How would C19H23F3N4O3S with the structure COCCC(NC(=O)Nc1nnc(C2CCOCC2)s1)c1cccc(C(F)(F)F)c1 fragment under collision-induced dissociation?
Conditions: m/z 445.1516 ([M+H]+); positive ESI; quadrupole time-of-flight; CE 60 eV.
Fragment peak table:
mz,intensity,formula
75.0025,14,
82.0663,3,C5H8N+
100.0225,4,
126.0380,4,
128.0284,4,
140.0288,6,
141.0361,4,
142.0436,3,C5H8N3S+
152.0284,3,
153.0365,3,
156.0597,8,
159.0426,16,C8H6F3+
166.0440,3,
168.0233,6,
168.0600,23,
169.0436,3,
182.0391,3,
186.0704,100,
194.0391,15,
212.0498,45,
